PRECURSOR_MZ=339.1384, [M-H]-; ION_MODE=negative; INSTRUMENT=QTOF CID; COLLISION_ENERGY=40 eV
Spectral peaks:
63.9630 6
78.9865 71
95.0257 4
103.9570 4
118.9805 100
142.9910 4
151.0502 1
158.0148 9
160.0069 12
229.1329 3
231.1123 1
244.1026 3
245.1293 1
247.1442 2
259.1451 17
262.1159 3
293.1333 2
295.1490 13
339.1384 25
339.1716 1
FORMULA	C16H24N2O4S
SMILES	c1oc(CS(C)(=O)=O)nc1C(=O)NC1CC2CCC1(C)C2(C)C
